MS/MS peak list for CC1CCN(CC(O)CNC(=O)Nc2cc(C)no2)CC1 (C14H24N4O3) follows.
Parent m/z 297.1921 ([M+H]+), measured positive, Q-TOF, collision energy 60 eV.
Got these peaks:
94.0656/0.15 = C6H8N+; 96.0814/0.22 = C6H10N+; 98.0974/0.10 = C6H12N+; 100.1125/0.08 = C6H14N+; 110.0973/1.00 = C7H12N+; 112.1129/0.58 = C7H14N+; 138.1286/0.23 = C9H16N+; 181.1347/0.08 = C10H17N2O+
CCS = 174.4
